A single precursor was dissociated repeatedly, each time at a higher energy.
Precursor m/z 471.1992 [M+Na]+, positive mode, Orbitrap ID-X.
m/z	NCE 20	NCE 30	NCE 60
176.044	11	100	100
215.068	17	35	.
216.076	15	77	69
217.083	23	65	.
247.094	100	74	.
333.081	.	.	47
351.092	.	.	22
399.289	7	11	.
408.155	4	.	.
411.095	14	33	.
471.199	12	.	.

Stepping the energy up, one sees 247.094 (C12H16NaO4+) lose its lead to 176.044 (C8H9NaO3+).
Which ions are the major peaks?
247.094 C12H16NaO4+, 217.083 C11H14NaO3+, 216.076 C11H13NaO3+, 215.068 C11H12NaO3+, 176.044 C8H9NaO3+
Which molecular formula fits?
C24H32O8
Natural-product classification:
Shikimates and Phenylpropanoids / Lignans
Which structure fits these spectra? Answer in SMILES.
COC1(OC)C(=O)C(OC)=CC2(CC=C)C1C1C(CC=C)=CC2(OC)C(=O)C1(OC)OC
Which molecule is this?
Asatone
Occurs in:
Asarum hexalobum, Asarum tamaense, Asarum subglobosum, Asarum savatieri, among others
